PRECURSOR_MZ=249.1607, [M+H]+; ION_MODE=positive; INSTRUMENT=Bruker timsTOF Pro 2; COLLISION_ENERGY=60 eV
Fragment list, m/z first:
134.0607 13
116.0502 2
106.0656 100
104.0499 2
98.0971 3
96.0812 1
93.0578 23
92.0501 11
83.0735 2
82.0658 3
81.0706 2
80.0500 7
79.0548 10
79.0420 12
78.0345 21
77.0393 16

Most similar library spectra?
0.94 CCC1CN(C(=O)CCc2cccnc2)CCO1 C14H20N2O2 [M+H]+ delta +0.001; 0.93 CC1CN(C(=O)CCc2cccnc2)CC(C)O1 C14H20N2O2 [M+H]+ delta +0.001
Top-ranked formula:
C14H20N2O2
Assigned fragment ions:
134.0607 C8H8NO+, 106.0656 C7H8N+, 93.0578 C6H7N+, 92.0501 C6H6N+, 79.0548 C6H7+, 79.0420 C5H5N+, 78.0345 C5H4N+, 77.0393 C6H5+
Functional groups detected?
amide; alcohol; pyridine; pyrrolidine
2D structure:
CC1(C)C(O)CCN1C(=O)CCc1cccnc1
